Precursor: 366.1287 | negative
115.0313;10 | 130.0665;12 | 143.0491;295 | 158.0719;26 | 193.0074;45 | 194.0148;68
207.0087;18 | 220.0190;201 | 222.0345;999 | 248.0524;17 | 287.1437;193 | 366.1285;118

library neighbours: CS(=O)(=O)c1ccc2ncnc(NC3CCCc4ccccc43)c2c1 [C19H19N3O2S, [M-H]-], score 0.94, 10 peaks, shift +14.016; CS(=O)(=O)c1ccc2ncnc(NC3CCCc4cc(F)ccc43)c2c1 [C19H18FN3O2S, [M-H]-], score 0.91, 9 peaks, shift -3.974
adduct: [M-H]-
formula: C20H21N3O2S
precursor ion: C20H20N3O2S-
rdbe: 12
smiles: c1cc(C)cc2c1CCCC2Nc1ncnc2ccc(S(C)(=O)=O)cc12
name: 6-methanesulfonyl-N-(7-methyl-1,2,3,4-tetrahydronaphthalen-1-yl)quinazolin-4-amine
instrument: Bruker timsTOF Pro 2
collision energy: 40 eV
ccs: 193.1
